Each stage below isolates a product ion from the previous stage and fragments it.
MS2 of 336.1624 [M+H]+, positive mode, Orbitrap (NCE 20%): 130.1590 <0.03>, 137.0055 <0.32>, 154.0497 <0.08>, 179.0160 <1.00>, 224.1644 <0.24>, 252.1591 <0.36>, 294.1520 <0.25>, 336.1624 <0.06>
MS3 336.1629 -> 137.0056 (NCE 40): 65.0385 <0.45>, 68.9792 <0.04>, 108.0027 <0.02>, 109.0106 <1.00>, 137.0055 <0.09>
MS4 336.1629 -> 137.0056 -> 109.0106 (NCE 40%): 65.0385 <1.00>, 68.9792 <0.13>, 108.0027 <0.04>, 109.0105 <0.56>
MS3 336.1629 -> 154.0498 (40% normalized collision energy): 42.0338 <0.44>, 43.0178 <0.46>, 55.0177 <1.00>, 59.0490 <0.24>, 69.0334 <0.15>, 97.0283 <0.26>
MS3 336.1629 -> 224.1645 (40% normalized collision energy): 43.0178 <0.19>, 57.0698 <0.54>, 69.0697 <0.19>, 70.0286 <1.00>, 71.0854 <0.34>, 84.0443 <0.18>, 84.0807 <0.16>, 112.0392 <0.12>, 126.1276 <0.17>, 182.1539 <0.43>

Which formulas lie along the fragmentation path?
C18H26NO3S+ -(C11H21NO2)-> C7H5OS+ -(CO)-> C6H5S+
C18H26NO3S+ -(C11H18S)-> C7H8NO3+
C18H26NO3S+ -(C5H4OS)-> C13H22NO2+
FORMULA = C18H25NO3S
NAME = 4-acetyl-1-(2-ethylhexyl)-3-hydroxy-5-(2-thienyl)-1,5-dihydro-2H-pyrrol-2-one
SMILES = c1ccsc1C1C(C(C)=O)=C(O)C(=O)N1CC(CC)CCCC
